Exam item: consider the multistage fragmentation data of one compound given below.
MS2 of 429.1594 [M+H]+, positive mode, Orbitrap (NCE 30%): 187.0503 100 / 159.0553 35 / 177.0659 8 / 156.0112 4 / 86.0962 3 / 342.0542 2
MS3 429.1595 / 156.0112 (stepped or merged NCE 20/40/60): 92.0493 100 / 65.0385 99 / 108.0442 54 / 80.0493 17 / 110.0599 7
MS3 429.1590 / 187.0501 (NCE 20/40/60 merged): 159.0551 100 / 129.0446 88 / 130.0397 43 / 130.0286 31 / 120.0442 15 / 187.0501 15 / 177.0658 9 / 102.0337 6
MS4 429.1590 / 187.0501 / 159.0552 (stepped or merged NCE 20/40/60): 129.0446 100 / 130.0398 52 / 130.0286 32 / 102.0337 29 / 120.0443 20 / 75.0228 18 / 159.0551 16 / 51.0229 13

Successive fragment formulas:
C21H25N4O4S+, minus C15H19N3O2 gives C6H6NO2S+
C21H25N4O4S+, minus C11H18N2O2S gives C10H7N2O2+, minus CO gives C9H7N2O+
Give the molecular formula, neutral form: C21H24N4O4S
Any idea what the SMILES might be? c1ccc2c(=O)n(CC(=O)Nc3ccc(S(=O)(=O)N(C)CCCC)cc3)cnc2c1
Proper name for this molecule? N-{4-[butyl(methyl)sulfamoyl]phenyl}-2-(4-oxoquinazolin-3(4H)-yl)acetamide
